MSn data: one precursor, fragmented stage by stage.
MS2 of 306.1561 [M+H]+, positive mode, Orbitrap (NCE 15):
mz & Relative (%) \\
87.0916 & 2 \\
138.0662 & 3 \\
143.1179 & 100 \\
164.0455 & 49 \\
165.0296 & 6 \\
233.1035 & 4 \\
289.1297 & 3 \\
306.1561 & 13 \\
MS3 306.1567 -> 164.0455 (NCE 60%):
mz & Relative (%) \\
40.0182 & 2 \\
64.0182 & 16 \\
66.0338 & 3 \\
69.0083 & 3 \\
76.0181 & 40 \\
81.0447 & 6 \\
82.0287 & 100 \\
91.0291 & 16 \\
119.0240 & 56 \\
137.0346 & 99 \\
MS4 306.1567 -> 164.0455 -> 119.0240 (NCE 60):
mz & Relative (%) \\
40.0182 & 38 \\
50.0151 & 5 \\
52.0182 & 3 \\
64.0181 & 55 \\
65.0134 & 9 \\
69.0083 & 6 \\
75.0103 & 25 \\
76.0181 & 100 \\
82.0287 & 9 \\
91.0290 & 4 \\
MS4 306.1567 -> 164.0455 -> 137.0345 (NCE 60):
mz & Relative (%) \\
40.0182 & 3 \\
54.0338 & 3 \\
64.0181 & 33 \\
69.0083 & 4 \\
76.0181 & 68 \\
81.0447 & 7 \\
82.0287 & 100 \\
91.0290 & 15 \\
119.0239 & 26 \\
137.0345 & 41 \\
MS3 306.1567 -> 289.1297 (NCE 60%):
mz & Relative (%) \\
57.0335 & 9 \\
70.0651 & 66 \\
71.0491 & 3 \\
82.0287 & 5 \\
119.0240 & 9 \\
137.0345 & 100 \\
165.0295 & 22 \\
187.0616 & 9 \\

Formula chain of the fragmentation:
C14H20N5O3+ -(C7H14N2O)-> C7H6N3O2+ -(CH3NO)-> C6H3N2O+
C14H20N5O3+ -(C7H14N2O)-> C7H6N3O2+ -(CHN)-> C6H5N2O2+
C14H20N5O3+ -(H3N)-> C14H17N4O3+
Formula	C14H19N5O3
Smiles	c1cc(C(N)=O)ncc1NC(=O)NC1CCN(C(=O)CC)C1
